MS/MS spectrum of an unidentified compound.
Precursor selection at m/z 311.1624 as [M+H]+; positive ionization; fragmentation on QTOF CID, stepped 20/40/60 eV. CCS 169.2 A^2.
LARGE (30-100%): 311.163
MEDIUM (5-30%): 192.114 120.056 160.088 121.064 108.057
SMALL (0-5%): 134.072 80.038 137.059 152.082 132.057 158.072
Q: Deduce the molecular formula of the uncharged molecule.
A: C16H18N6O
Q: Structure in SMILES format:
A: n1cnccc1N1CC(OC)CC1CNc1cccnc1C#N
